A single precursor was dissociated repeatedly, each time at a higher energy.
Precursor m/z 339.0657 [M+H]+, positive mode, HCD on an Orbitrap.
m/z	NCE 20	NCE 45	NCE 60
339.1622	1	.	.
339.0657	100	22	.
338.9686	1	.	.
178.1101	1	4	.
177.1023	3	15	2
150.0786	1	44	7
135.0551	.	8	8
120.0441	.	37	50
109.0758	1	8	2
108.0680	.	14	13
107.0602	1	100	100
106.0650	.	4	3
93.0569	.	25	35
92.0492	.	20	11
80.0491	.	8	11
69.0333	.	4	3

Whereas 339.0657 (C16H17Cl2N2O2+) is the most intense fragment under gentle conditions, 107.0602 (C6H7N2+) prevails under harsh ones.
Question: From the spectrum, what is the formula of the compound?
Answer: C16H16Cl2N2O2
Question: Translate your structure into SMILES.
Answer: O=C(CCCOc1ccc(Cl)cc1Cl)NCc1ccncc1
Question: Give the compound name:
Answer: 4-(2,4-dichlorophenoxy)-N-(pyridin-4-ylmethyl)butanamide
